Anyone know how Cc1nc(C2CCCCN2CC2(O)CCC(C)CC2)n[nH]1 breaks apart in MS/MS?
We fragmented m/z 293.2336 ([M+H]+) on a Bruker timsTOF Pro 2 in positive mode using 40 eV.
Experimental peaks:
mz | rel_int | assignment
192.175 | 100 | C13H22N+
210.186 | 66 | C13H24NO+
150.103 | 35 | C8H12N3+
84.081 | 24 | C5H10N+
109.102 | 17 | C8H13+
275.224 | 14 | C16H27N4+
84.055 | 13 | C3H6N3+
165.114 | 8 | C8H13N4+
67.054 | 5 | C5H7+
179.130 | 5 | C9H15N4+
152.118 | 4 | C8H14N3+
178.159 | 4 | C12H20N+
136.087 | 4 | C7H10N3+
122.071 | 3 | C6H8N3+
81.070 | 3 | C6H9+
167.129 | 3 | C8H15N4+
CCS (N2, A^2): 171.5
